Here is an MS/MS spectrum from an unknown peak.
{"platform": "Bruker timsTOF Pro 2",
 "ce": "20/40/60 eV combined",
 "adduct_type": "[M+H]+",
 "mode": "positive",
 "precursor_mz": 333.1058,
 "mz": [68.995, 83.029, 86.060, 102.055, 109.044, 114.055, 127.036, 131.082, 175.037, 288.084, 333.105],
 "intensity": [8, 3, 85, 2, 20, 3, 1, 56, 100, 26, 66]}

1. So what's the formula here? C14H15F3N2O4
2. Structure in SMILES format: NC(=O)C1CN(C(=O)Cc2ccc(OC(F)(F)F)cc2)CCO1
